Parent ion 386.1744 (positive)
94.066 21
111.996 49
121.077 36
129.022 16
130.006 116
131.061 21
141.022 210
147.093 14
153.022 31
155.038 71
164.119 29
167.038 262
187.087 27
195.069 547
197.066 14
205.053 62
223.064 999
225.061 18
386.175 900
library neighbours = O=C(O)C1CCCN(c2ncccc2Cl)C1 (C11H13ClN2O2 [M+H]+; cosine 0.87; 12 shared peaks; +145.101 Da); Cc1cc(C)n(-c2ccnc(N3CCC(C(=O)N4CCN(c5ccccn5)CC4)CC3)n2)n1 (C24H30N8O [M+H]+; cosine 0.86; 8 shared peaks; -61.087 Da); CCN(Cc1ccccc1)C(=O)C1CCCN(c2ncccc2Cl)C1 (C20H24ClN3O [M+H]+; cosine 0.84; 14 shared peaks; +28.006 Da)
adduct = [M+H]+
formula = C20H24ClN5O
smiles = O=C(C1CCCN(c2ncccc2Cl)C1)N1CCN(c2ccccn2)CC1
instrument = Bruker timsTOF Pro 2
collision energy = stepped 20/40/60 eV
ccs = 193.3
